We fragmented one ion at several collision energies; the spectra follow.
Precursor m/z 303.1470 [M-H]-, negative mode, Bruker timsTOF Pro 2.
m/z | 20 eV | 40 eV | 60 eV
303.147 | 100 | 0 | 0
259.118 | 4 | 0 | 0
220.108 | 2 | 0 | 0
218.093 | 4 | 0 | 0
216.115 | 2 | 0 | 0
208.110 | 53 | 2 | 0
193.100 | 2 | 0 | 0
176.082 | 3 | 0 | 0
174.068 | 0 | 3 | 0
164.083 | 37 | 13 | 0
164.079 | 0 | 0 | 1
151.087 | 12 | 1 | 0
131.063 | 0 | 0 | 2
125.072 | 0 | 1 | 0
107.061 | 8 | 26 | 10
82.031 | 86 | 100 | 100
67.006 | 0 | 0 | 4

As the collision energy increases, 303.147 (C15H19N4O3-) gives way to 82.031 (C4H4NO-) as the dominant ion.
Annotate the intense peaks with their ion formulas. 208.110 C10H14N3O2-, 164.083 C8H10N3O-, 151.087 C8H11N2O-, 107.061 C6H7N2-, 82.031 C4H4NO-. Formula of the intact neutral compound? C15H20N4O3. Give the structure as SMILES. Cc1cc(CN(C)C(=O)c2n[nH]c3c2CC(C)OC3C)no1.
